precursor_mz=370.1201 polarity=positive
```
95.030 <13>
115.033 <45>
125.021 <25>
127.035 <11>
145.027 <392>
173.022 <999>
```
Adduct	[M+H]+
Candidate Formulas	C17H18F3N3OS (+1.5 ppm), C22H15N3O3 (+4.0 ppm), C12H13F2N9O3 (+5.1 ppm), C16H26ClF2NS2 (-9.5 ppm), C24H16FNO2 (-10.0 ppm); 109 CHNOPSFCl formulas within 10 ppm
Formula	C17H18F3N3OS
Smiles	c1(C(=O)N2CCC(Nc3nc(C)cs3)CC2)cccc(C(F)F)c1F
Instrument	Bruker timsTOF Pro 2
Collision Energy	60 eV
Ccs	175.3
